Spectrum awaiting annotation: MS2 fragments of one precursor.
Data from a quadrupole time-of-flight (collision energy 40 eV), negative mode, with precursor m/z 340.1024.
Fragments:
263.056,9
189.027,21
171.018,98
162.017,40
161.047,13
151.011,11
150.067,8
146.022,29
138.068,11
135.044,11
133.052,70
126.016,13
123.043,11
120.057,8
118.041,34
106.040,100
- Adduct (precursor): [M-H]-
- Which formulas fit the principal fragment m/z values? 171.018 C7H2F3N2-; 146.022 C6H3F3N-; 133.052 C6H5N4-; 118.041 C6H4N3-; 106.040 C5H4N3-
- Neutral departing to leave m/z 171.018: C7H11N3O2
- Deduce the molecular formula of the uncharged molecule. C14H14F3N5O2
- Enter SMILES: C1C(OC)CN(C(=O)c2ccc(C(F)(F)F)cn2)C1c1ncn[nH]1
